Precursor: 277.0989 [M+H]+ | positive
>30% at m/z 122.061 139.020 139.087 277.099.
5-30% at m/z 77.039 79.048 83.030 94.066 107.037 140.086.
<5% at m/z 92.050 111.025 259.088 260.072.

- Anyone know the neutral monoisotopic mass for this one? 276.0910
- Candidate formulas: C9H16F4N2OS (-1.2 ppm), C14H13FN2O3 (+2.2 ppm), C9H19F2O5P (-7.9 ppm); 37 CHNOPSFCl formulas within 10 ppm
- Top-ranked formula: C14H13FN2O3
- Main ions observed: 259.088 C14H12FN2O2+, 139.020 C7H4FO2+, 111.025 C6H4FO+, 83.030 C5H4F+
- Which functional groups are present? amide; phenol; methoxy; benzene ring; pyridine; aryl fluoride
- Can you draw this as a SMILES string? COc1cccc(CNC(=O)c2c(O)cccc2F)n1
- Instrument: Bruker timsTOF Pro 2
- Energy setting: stepped 20/40/60 eV
- Collision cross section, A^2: 159.0
